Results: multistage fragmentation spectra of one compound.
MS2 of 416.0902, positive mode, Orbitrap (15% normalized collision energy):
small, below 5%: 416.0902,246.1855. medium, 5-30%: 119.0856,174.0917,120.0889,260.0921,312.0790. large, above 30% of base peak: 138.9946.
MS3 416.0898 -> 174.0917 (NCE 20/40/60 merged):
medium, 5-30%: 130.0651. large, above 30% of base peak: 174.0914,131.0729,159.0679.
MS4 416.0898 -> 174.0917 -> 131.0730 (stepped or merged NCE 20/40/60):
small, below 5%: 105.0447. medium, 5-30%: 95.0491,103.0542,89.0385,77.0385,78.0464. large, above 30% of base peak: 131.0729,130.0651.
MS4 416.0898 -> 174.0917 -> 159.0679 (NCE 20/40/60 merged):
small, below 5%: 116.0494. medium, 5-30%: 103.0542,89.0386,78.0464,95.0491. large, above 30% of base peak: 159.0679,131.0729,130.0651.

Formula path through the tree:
C21H19ClNO6+ -(C10H7ClO5)-> C11H12NO+ -(C2H3O)-> C9H9N+
C21H19ClNO6+ -(C10H7ClO5)-> C11H12NO+ -(CH3)-> C10H9NO+
adduct: [M+H]+
formula: C21H18ClNO6
name: acemetacin
smiles: COc1ccc2c(c1)c(CC(=O)OCC(=O)O)c(C)n2C(=O)c1ccc(Cl)cc1
